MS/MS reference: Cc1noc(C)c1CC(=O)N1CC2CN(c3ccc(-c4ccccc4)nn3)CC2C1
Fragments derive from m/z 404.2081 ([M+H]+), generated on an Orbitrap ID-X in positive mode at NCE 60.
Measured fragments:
267.160,"100" C16H19N4+
265.145,"7" C16H17N4+
238.134,"8" C15H16N3+
236.118,"6" C15H14N3+
224.118,"18" C14H14N3+
222.102,"24" C14H12N3+
200.118,"16" C12H14N3+
198.102,"12" C12H12N3+
184.087,"25" C11H10N3+
172.087,"9" C10H10N3+
159.091,"7" C10H11N2+
157.076,"54" C10H9N2+
138.055,"25" C7H8NO2+
132.080,"6"
110.060,"69" C6H8NO+
97.028,"7"
82.065,"14" C5H8N+
69.033,"17" C4H5O+
68.049,"23" C4H6N+
44.049,"10" C2H6N+
